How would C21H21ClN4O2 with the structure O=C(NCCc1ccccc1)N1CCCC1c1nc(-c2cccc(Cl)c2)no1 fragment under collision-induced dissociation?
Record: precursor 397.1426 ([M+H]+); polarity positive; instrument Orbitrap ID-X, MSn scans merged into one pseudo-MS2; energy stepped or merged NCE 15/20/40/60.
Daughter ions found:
strong (>30%): 70.0649 [C4H8N+] 250.0742 [C12H13ClN3O+]
medium (5-30%): 397.1432 [C21H22ClN4O2+] 179.0007 [C8H4ClN2O+]
weak (<5%): 217.1337 [C13H17N2O+]
